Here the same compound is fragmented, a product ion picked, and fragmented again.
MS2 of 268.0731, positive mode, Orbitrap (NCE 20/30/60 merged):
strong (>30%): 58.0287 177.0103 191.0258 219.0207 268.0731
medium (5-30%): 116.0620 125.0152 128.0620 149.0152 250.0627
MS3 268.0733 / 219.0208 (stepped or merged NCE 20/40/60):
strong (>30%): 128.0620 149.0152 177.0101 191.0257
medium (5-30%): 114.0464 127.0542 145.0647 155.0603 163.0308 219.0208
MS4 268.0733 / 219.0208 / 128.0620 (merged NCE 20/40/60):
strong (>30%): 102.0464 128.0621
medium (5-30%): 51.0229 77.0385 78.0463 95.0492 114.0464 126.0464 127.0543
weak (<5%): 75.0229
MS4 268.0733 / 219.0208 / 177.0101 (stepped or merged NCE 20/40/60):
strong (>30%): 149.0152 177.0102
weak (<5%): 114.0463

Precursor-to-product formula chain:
C13H15ClNO3+, minus CH7NO gives C12H8ClO2+, minus C2ClO2 gives C10H8+
C13H15ClNO3+, minus CH7NO gives C12H8ClO2+, minus C2H2O gives C10H6ClO+
{"adduct": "[M+H]+", "formula": "C13H14ClNO3", "smiles": "CN1C(=O)CCC(C(=O)O)C1c1cccc(Cl)c1"}
